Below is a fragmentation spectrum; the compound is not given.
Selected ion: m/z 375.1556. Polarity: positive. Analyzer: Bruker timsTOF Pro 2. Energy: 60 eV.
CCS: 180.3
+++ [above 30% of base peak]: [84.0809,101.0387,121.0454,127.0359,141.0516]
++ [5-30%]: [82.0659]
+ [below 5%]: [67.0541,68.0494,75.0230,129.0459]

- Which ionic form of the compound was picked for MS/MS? [M+H]+
- Deduce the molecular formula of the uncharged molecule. C17H24F2N2O3S
- Proposed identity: N-{1-[3-(2,6-difluorophenyl)propanoyl]piperidin-4-yl}-N-methylethane-1-sulfonamide
- Report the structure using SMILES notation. C1CN(C(=O)CCc2c(F)cccc2F)CCC1N(C)S(=O)(=O)CC
